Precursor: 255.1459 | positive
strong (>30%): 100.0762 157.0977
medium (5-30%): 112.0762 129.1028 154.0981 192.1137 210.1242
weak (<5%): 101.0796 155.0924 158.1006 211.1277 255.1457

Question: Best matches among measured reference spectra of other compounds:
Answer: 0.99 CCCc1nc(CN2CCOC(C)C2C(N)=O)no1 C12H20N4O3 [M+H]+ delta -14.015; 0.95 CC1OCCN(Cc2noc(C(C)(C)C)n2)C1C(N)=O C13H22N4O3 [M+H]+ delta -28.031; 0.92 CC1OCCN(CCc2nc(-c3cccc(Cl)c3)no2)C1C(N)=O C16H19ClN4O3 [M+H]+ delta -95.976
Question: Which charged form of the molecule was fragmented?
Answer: [M+H]+
Question: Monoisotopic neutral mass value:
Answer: 254.1379
Question: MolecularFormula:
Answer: C11H18N4O3
Question: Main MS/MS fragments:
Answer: 210.1242 C10H16N3O2+, 157.0977 C7H13N2O2+, 129.1028 C6H13N2O+, 112.0762 C6H10NO+, 100.0762 C5H10NO+
Question: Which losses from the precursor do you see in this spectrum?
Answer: CH3NO (formamide (or NH3 + CO)) to 210.1242
Question: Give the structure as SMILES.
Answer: CCc1nc(CN2CCOC(C)C2C(N)=O)no1
Question: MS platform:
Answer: Bruker timsTOF Pro 2
Question: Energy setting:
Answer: 20 eV
Question: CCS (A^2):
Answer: 156.4
